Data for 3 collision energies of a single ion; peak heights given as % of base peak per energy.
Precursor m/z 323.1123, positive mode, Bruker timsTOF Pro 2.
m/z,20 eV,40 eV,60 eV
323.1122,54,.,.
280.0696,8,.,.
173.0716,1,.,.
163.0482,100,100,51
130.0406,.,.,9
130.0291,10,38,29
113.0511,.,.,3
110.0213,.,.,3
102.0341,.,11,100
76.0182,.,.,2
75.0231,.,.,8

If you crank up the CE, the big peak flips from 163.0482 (C6H6F3N2+) to 102.0341 (C7H4N+).
{"adduct": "[M+H]+", "fragments": "163.0482 C6H6F3N2+; 130.0291 C8H4NO+; 102.0341 C7H4N+", "formula": "C15H13F3N4O", "smiles": "CN(Cc1nccn1CC(F)(F)F)C(=O)c1cccc(C#N)c1"}
